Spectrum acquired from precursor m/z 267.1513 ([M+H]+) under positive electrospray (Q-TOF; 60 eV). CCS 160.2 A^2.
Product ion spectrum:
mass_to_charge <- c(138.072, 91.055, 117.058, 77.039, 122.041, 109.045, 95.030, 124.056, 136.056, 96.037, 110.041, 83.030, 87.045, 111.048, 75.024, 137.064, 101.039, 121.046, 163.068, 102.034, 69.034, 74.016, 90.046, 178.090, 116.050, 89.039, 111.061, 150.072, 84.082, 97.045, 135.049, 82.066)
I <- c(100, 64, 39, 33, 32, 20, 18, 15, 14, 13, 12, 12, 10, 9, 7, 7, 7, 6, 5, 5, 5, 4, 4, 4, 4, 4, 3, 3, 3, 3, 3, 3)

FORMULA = C14H19FN2O2
GROUPS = carboxylic acid; tertiary amine; aniline nitrogen; benzene ring; piperazine; aryl fluoride
NAME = 4-[4-(2-fluorophenyl)piperazin-1-yl]butanoic acid
SMILES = O=C(O)CCCN1CCN(c2ccccc2F)CC1
